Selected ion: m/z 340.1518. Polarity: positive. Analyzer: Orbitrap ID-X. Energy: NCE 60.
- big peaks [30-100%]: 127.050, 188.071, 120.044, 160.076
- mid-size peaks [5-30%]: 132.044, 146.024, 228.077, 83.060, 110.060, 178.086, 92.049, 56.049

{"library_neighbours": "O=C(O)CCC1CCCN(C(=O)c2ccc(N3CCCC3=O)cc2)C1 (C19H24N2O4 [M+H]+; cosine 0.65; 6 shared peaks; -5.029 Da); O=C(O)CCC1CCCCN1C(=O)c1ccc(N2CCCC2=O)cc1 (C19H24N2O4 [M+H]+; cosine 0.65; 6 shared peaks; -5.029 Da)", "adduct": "[M+H]+", "formula": "C16H17N7O2", "precursor_ion": "C16H18N7O2+", "fragments": "188.071 C11H10NO2+, 160.076 C10H10NO+, 146.024 C8H4NO2+, 132.044 C8H6NO+, 120.044 C7H6NO+", "smiles": "Cn1ccnc1C(=O)c1cccc(NC(=O)CCCn2cnnn2)c1"}
